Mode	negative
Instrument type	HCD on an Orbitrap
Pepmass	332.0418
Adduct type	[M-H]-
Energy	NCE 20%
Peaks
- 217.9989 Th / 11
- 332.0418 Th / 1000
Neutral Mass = 333.0492
Candidate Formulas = C13H11ClF3N3O2 (-0.3 ppm), C12H12FNO9 (-1.6 ppm), C8H12Cl2F3N7 (+2.2 ppm), C10H21Cl2N3OS2 (-3.7 ppm); 41 CHNOPSFCl formulas within 5 ppm
Formula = C13H11ClF3N3O2
Groups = aniline nitrogen; benzene ring; pyrimidine; trifluoromethyl; aryl chloride
Smiles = Cn1c(Nc2ccc(Cl)c(C(F)(F)F)c2)cc(=O)n(C)c1=O
